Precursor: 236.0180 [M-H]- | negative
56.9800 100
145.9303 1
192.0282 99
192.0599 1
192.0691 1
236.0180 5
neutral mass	237.0260
candidate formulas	C8H6F3NO4 (+1.6 ppm), C11H8FNO2S (-3.0 ppm), C4H11ClF2N3O2P (+3.1 ppm), C5H7F4NO5 (-3.2 ppm), C6H11N3O3S2 (+4.6 ppm); 9 CHNOPSFCl formulas within 5 ppm
formula	C11H8FNO2S
fragments	192.0282 C10H7FNS-
neutral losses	CO2 (carbon dioxide) to 192.0282
smiles	O=C(O)c1cnc(Cc2ccc(F)cc2)s1
instrument	Orbitrap ID-X
collision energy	merged NCE 15/20/60
